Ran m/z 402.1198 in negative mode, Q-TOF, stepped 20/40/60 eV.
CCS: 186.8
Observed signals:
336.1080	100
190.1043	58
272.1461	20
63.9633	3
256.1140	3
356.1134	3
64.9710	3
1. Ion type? [M+HCOO]-
2. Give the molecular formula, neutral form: C17H21F2NO3S
3. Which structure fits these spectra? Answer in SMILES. O=C(NCC1(c2c(F)cccc2F)CCCC1)C1CCS(=O)(=O)C1
